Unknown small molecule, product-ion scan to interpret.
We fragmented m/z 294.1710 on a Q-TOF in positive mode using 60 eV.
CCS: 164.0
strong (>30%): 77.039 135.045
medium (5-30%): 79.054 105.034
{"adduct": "[M+H]+", "neutral_mass": "293.1627", "precursor_ion": "C16H24NO4+", "fragments": "135.045 C8H7O2+; 105.034 C7H5O+; 79.054 C6H7+; 77.039 C6H5+", "diagnostic_ions": "135.045 = methylenedioxybenzyl or methoxybenzoyl; 77.039 = phenyl", "formula": "C16H23NO4", "rdbe": "6", "groups": "alcohol, tertiary amine, benzene ring, piperidine", "smiles": "OC(COCc1ccc2c(c1)OCO2)CN1CCCCC1"}
